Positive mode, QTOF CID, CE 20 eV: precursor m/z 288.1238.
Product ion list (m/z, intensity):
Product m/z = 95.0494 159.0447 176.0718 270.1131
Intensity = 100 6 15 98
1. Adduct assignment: [M+H]+
2. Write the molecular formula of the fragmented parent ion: C16H18NO4+
3. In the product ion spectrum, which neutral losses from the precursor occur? H2O (water) to 270.1131
4. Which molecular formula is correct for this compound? C16H17NO4
5. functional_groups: carboxylic acid, amide, benzene ring, furan
6. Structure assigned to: rac-(1R,2S)-2-(5-methyl-1-benzofuran-2-amido)cyclopentane-1-carboxylic acid
7. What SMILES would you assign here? Cc1ccc2oc(C(=O)NC3CCCC3C(=O)O)cc2c1
